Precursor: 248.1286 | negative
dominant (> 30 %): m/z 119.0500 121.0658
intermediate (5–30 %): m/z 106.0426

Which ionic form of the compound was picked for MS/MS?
[M-H]-
Empirical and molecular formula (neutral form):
C14H19NO3
Main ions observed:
121.0658 C8H9O-, 119.0500 C8H7O-, 106.0426 C7H6O-
Moieties:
amide; phenol; alcohol; benzene ring
What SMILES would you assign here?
CC(C(=O)NC1CCC(O)C1)c1cccc(O)c1
Common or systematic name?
rac-N-[(1R,3S)-3-hydroxycyclopentyl]-2-(3-hydroxyphenyl)propanamide
MS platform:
Bruker timsTOF Pro 2
CE:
40 eV
Collision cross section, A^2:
155.0
